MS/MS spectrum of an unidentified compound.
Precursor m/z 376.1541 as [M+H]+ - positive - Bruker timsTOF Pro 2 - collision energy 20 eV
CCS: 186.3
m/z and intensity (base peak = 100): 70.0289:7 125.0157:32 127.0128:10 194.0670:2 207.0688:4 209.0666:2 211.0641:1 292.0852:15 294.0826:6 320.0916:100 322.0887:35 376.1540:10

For [M+H]+ the neutral molecule weighs 376.1541 - 1.0073 = 375.1468.
Of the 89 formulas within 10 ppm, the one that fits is C18H22ClN5O2 (+1.7 ppm, RDBE 10).
Fragment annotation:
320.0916 C14H15ClN5O2+, loss of butene (C4H8)
207.0688 C11H12ClN2+, loss of C7H11N3O2
125.0157 C7H6Cl+, loss of C11H17N5O2; chlorobenzyl
70.0289 C3H4NO+, loss of C15H19ClN4O
Substructures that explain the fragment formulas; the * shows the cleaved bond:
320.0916 *n1cc(C(=O)N2CCN(Cc3ccc(Cl)cc3)C(=O)C2)nn1
125.0157 *Cc1ccc(Cl)cc1
Compound: CC(C)(C)n1cc(C(=O)N2CCN(Cc3ccc(Cl)cc3)C(=O)C2)nn1; Formula: C18H22ClN5O2
